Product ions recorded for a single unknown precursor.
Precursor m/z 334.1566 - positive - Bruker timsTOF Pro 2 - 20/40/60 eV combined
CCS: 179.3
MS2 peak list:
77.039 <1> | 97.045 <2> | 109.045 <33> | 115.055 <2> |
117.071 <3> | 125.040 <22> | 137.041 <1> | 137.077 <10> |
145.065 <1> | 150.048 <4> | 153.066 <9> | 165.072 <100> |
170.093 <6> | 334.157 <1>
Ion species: [M+H]+
What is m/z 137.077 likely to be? C9H10F+
What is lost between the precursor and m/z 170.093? C10H9FO
What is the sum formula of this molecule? C17H20FN3O3
Canonical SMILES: Cc1noc(CCCC(=O)NC2CCCOc3cc(F)ccc32)n1
